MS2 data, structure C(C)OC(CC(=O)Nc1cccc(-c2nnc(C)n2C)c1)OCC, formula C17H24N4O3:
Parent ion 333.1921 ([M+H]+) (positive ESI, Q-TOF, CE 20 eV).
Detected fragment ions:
strong (>30%): 287.151
medium (5-30%): 215.094 241.109 243.125 333.195
weak (<5%): 259.120
Ion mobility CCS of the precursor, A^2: 186.6
